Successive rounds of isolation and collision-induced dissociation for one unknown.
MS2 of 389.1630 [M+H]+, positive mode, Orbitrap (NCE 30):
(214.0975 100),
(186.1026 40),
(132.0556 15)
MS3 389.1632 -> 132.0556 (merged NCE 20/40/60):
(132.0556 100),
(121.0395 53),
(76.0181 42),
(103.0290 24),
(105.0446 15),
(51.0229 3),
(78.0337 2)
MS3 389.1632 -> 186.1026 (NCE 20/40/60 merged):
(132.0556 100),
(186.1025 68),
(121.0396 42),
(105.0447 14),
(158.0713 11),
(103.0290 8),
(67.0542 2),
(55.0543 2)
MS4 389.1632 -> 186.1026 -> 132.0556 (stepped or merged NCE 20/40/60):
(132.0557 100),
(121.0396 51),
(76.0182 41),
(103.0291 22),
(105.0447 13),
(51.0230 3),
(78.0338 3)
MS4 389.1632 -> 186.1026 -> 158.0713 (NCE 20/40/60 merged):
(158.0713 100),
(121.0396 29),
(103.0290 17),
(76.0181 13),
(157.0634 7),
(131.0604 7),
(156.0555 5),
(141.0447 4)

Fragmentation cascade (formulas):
C19H25N4O3S+ -(C12H19NO3S)-> C7H6N3+
C19H25N4O3S+ -(C8H13NO3S)-> C11H12N3+ -(C4H6)-> C7H6N3+
C19H25N4O3S+ -(C8H13NO3S)-> C11H12N3+ -(C2H4)-> C9H8N3+
FORMULA: C19H24N4O3S
SMILES: N#Cc1ccc(N2CCC(C(=O)N(C3CC3)C3CCS(=O)(=O)C3)CC2)nc1
